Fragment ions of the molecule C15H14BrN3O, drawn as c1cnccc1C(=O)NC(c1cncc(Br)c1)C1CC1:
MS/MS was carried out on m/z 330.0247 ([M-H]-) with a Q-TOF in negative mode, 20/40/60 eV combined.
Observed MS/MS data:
78.9176[100] (Br-)
120.0444[6] (C7H6NO-)
121.0403[6] (C6H5N2O-)
250.9834[3] (C10H8BrN2O-)
330.0244[70] (C15H13BrN3O-)
